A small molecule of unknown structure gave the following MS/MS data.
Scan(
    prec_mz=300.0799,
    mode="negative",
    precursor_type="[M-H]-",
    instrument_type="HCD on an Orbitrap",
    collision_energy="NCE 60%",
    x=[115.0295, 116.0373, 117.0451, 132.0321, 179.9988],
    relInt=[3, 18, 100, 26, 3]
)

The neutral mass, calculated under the [M-H]- assumption, is 300.0799 + 1.0073 = 301.0872 Da.
formula_candidates=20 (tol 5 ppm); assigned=C15H15N3O2S; error=-4.4 ppm; rdbe=10
Main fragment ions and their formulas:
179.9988 C7H4N2O2S-, loss of C8H10N
117.0451 C7H5N2-, loss of C8H9NO2S
116.0373 C7H4N2-, loss of C8H10NO2S
Compound: Cc1ccc(C)c(NS(=O)(=O)c2c[nH]c3ncccc23)c1; Formula: C15H15N3O2S
